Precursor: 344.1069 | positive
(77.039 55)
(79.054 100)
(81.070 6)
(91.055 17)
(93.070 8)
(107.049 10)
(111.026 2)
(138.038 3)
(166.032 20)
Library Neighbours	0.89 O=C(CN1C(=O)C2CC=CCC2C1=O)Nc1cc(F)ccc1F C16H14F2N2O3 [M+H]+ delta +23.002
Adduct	[M+H]+
Formula	C17H17N3O3S
Name	N-(3-cyano-4,5-dimethylthiophen-2-yl)-2-(1,3-dioxo-2,3,3a,4,7,7a-hexahydro-1H-isoindol-2-yl)acetamide
Smiles	Cc1sc(NC(=O)CN2C(=O)C3CC=CCC3C2=O)c(C#N)c1C
Instrument	Bruker timsTOF Pro 2
Collision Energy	60 eV
Ccs	177.6
